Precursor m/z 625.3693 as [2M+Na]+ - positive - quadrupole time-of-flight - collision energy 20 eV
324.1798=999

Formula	C16H23N5O
Fragments	324.1798 C16H23N5NaO+
